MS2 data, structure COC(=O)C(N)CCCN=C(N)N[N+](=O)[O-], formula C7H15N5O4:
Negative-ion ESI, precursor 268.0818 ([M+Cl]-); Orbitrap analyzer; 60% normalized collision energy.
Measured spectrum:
40.0063=10.6 [CN2-] 41.0141=15.8 [CHN2-] 41.9981=11.9 [CNO-] 45.9930=16.2 [NO2-] 61.0039=81.6 [HN2O2-] 67.0297=53.4 [C3H3N2-] 84.0451=4.1 [C4H6NO-] 85.9991=100.0 [CN3O2-] 96.0199=4.9 [C3H2N3O-]
